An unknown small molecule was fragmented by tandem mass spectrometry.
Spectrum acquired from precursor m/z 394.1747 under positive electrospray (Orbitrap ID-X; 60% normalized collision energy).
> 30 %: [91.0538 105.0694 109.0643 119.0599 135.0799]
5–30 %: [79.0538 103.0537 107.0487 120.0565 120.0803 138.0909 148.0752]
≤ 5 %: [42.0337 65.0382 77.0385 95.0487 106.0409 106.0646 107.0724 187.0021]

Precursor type [M+H]+; M(neutral) = 394.1747 - 1.0073 = 393.1674 Da.
Entry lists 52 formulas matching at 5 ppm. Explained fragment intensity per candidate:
C15H20FN9O3 +0.3 ppm, 100%
C17H23F4N3O3 -0.3 ppm, 100%
C16H24N7O3P -1.0 ppm, 100%
C18H19N9O2 +3.2 ppm, 100%
C22H23N3O4 -3.6 ppm, 100%
Coverage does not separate C22H23N3O4 from C18H19N9O2; the formula is C22H23N3O4 (-3.6 ppm, RDBE 13).
So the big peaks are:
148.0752 C9H10NO+, loss of C13H14N2O3
138.0909 C8H12NO+, loss of C14H12N2O3
135.0799 C9H11O+, loss of C13H13N3O3
120.0803 C8H10N+, loss of C14H14N2O4
109.0643 C7H9O+, loss of C15H15N3O3
105.0694 C8H9+, loss of C14H15N3O4
103.0537 C8H7+, loss of C14H17N3O4
91.0538 C7H7+, loss of C15H17N3O4; benzyl/tropylium
79.0538 C6H7+, loss of C16H17N3O4
Fragment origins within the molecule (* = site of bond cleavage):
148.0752 *NCCc1ccccc1OC
138.0909 *NCCc1ccccc1O*
135.0799 *CCc1ccccc1OC
120.0803 *NCCc1ccccc1*
These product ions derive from COc1ccccc1CCNC(=O)c1nn(-c2ccccc2C)c(=O)cc1OC, molecular formula C22H23N3O4.
